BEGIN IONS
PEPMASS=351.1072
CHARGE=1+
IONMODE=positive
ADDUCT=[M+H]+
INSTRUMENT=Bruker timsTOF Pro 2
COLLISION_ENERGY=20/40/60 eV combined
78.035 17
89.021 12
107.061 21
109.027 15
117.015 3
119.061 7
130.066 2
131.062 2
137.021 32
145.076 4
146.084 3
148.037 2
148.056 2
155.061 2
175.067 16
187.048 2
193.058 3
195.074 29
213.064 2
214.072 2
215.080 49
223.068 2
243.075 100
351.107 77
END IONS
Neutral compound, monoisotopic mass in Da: 350.0991. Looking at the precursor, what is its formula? C16H14F3N4O2+. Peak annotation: 243.075 C11H10F3N2O+; 215.080 C10H10F3N2+; 107.061 C6H7N2+. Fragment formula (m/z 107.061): C6H7N2+. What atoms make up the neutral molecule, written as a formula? C16H13F3N4O2. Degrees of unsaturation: 11. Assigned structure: FC(F)(F)C1(c2nc(-c3ccco3)no2)CCN(c2ccccn2)C1. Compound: 2-{3-[3-(furan-2-yl)-1,2,4-oxadiazol-5-yl]-3-(trifluoromethyl)pyrrolidin-1-yl}pyridine.
